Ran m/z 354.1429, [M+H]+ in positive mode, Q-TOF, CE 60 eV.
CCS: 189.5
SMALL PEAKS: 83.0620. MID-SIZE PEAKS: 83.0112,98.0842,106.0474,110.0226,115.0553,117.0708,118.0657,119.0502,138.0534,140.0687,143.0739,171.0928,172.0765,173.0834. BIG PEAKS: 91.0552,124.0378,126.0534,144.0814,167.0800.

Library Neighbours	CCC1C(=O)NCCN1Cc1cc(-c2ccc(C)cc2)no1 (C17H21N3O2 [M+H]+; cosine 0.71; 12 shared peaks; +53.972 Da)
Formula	C17H18F3N3O2
Precursor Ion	C17H19F3N3O2+
Smiles	Cc1ccc(-c2cc(CN3CCN(CC(F)(F)F)C(=O)C3)on2)cc1
